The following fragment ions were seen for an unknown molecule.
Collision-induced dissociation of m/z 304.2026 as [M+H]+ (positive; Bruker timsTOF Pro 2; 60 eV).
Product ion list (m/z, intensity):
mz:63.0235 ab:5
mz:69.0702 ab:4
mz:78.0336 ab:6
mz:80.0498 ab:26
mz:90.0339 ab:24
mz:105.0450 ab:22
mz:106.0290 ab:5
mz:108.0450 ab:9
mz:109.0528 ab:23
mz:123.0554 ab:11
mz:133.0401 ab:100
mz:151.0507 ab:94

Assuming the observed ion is [M+H]+, M is 304.2026 - 1.0073 = 303.1953 Da.
A 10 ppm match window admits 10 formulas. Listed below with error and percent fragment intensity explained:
C10H25N9S -0.1 ppm, 41%
C14H26FN3O3 -1.6 ppm, 16%
C17H25N3O2 +2.1 ppm, 100%
C12H26ClN7 +5.0 ppm, 49%
C10H22FN9O +7.2 ppm, 26%
Fragment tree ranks C17H25N3O2 first (+2.1 ppm, RDBE 7).
The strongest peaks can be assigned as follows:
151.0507 C7H7N2O2+, loss of C10H19N
133.0401 C7H5N2O+, loss of C10H21NO
109.0528 C6H7NO+, loss of C11H19N2O
90.0339 C6H4N+, loss of C11H22N2O2
80.0498 C5H6N+, loss of C12H20N2O2
Hence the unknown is CN(CC1CCC1)C(=O)NCc1ccnc(OCC2CC2)c1, corresponding to C17H25N3O2.
